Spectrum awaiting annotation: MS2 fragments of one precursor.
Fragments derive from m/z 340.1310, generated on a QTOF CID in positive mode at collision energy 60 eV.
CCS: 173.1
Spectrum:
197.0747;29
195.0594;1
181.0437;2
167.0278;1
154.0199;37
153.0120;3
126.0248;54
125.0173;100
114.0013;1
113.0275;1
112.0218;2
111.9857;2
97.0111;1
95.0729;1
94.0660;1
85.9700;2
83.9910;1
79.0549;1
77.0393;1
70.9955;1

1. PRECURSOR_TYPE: [M+H]+
2. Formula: C13H20F3N3O2S
3. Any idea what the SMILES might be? OC(CN(C)C(=O)Nc1sc(C)nc1CC(C)C)C(F)(F)F
